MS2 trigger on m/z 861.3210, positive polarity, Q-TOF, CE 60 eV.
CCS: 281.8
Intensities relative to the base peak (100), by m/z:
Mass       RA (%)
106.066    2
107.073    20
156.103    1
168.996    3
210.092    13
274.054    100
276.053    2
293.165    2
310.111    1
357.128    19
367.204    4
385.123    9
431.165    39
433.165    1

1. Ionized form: [2M+H]+
2. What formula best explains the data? C22H26N2O5S
3. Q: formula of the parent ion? C44H53N4O10S2+
4. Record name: ethyl 1-{3-[methyl(phenyl)sulfamoyl]benzoyl}piperidine-4-carboxylate
5. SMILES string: CCOC(=O)C1CCN(C(=O)c2cccc(S(=O)(=O)N(C)c3ccccc3)c2)CC1
